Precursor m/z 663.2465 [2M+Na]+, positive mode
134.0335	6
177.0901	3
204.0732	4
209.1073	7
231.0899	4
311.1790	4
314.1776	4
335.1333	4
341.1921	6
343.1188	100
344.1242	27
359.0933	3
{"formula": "C15H17FN4O3", "precursor_ion": "C30H34F2N8NaO6+", "smiles": "Cn1cnnc1C1CN(C(=O)COc2ccccc2F)CCO1", "instrument": "Bruker timsTOF Pro 2", "collision_energy": "20/40/60 eV combined", "ccs": "236.1"}
